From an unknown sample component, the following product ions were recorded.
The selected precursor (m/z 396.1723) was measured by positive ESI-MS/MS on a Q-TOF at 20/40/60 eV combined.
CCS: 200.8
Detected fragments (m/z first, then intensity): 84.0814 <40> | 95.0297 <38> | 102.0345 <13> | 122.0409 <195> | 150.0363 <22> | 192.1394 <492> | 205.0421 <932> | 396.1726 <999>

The [M+H]+ assignment implies a neutral mass of 396.1723 - 1.0073 = 395.1650 Da.
102 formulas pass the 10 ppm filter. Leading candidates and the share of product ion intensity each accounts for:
C15H22FN9OS -0.5 ppm, 100%
C14H24ClF2N7O2 +0.5 ppm, 100%
C22H22FN3O3 +1.3 ppm, 100%
C19H23F2N3O4 -1.6 ppm, 100%
C12H20F3N9O3 +2.3 ppm, 100%
Both C22H22FN3O3 and C19H23F2N3O4 annotate the same product ions, yet the formula is C22H22FN3O3 (+1.3 ppm, RDBE 13).
Top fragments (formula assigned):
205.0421 C10H6FN2O2+, loss of C12H17NO
95.0297 C6H4F+, loss of C16H19N3O3
84.0814 C5H10N+, loss of C17H13FN2O3; tetrahydropyridinium (piperidine type)
For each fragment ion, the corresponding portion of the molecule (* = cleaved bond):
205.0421 *C(=O)c1nn(-c2ccccc2F)cc1O
95.0297 *c1ccccc1F
84.0814 *C1CCN(*)CC1
Structure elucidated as COc1cccc(C2CCN(C(=O)c3nn(-c4ccccc4F)cc3O)CC2)c1; its formula is C22H22FN3O3.
